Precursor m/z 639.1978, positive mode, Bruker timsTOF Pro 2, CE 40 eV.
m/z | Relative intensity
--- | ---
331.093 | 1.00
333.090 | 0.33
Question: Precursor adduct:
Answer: [2M+Na]+
Question: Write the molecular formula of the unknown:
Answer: C14H17ClN4O2
Question: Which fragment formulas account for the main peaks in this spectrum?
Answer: 331.093 C14H17ClN4NaO2+
